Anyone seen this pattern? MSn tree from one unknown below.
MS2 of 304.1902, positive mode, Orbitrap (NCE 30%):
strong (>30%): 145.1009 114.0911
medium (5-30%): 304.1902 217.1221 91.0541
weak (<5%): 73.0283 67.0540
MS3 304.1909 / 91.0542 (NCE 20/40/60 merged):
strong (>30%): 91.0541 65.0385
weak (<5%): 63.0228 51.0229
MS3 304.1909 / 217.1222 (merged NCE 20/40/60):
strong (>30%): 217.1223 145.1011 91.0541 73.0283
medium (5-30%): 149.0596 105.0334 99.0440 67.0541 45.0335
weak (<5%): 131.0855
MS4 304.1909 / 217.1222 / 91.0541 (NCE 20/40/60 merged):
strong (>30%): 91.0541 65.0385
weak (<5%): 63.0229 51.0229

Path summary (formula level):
C18H26NO3+, minus C11H19NO3 gives C7H7+
C18H26NO3+, minus C4H9NO gives C14H17O2+, minus C7H10O2 gives C7H7+
Question: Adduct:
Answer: [M+H]+
Question: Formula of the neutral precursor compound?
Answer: C18H25NO3
Question: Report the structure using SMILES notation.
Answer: C1COCCN1CCOC(=O)C1(c2ccccc2)CCCC1
